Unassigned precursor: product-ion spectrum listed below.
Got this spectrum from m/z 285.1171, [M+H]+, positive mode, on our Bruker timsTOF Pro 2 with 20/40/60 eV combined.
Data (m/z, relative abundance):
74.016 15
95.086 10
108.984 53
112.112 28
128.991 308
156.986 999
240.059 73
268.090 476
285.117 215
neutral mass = 284.1092
fragments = 268.090 C14H16ClFNO+; 156.986 C7H3ClFO+; 128.991 C6H3ClF+
neutral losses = H3N (ammonia) to 268.090
formula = C14H18ClFN2O
rdbe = 6
groups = amide, primary amine, benzene ring, piperidine, aryl fluoride, aryl chloride
smiles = NCCC1CCCCN1C(=O)c1cccc(F)c1Cl
